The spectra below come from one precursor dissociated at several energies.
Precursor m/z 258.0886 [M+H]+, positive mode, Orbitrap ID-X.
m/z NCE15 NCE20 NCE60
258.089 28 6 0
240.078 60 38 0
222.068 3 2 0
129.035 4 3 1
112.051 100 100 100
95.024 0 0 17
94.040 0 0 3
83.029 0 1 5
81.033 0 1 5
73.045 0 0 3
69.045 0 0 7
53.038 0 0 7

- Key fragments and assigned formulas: 240.078 C10H11FN3O3+, 112.051 C4H6N3O+, 95.024 C4H3N2O+
- Formula: C10H12FN3O4
- Translate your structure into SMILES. Nc1ccn(C2C(F)=C(CO)C(O)C2O)c(=O)n1
